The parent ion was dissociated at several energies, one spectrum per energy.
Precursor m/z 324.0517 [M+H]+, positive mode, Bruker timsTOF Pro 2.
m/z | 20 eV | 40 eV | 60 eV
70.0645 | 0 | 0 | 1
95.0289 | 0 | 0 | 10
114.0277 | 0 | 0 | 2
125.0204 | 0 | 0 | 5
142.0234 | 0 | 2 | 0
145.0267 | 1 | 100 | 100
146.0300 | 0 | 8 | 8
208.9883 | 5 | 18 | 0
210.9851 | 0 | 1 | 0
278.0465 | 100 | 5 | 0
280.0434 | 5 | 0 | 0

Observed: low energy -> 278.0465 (C11H11F3NO2S+) base peak; high energy -> 145.0267 (C7H4F3+) base peak.
- what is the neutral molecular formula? C12H12F3NO4S
- What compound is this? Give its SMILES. O=C(O)C1CCCN1S(=O)(=O)c1ccccc1C(F)(F)F
